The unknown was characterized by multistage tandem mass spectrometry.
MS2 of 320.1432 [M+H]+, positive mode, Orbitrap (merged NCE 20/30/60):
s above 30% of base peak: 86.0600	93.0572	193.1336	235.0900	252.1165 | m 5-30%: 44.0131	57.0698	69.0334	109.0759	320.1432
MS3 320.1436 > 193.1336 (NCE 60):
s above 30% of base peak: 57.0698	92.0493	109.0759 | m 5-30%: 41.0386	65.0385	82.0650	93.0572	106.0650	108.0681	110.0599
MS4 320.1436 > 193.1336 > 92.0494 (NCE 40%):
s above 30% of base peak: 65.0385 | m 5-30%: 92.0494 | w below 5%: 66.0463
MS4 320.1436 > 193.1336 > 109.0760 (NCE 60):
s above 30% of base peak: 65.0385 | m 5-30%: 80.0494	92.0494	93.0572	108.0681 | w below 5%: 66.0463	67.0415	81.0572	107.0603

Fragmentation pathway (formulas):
C16H22N3O2S+ -(C5H5NOS)-> C11H17N2O+ -(C5H11NO)-> C6H6N+
C16H22N3O2S+ -(C5H5NOS)-> C11H17N2O+ -(C5H8O)-> C6H9N2+
Identify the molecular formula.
C16H21N3O2S
Report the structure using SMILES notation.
CC(C)CC(=O)Nc1ccc(NC(=S)NC(=O)C2CC2)cc1
